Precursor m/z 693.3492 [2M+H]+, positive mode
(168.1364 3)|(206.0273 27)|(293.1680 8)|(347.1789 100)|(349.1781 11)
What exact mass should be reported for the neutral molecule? 346.1715
Identify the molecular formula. C19H26N2O2S
For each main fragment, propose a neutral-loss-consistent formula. 347.1789 C19H27N2O2S+; 293.1680 C16H25N2OS+; 206.0273 C10H8NO2S+
Substructures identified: amide; lactam; thioether; benzene ring
Tentative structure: CCCC1CCCN(C(=O)c2ccc3c(c2)NC(=O)CCS3)CC1
Instrument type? Bruker timsTOF Pro 2
Energy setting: 60 eV
Collision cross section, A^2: 260.4
